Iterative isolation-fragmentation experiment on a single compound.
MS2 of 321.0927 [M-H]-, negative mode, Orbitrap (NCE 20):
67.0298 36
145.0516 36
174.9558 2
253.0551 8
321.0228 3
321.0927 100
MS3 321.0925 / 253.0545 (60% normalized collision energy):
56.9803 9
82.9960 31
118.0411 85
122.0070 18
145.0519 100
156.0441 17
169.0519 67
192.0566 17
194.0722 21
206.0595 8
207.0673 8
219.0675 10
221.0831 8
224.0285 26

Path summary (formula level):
C16H13N6S-, minus C3H4N2 gives C13H9N4S-
1. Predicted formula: C16H14N6S
2. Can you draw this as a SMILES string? c1cnc2ncnc(NCC(c3ccsc3)n3cccn3)c2c1
